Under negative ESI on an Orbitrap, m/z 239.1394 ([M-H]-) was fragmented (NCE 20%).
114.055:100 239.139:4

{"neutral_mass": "240.1474", "formula": "C12H20N2O3", "fragments": "114.055 C5H8NO2-", "rdbe": "4", "name": "1-(cyclohexylcarbamoyl)pyrrolidine-2-carboxylic Acid", "smiles": "O=C(O)C1CCCN1C(=O)NC1CCCCC1"}
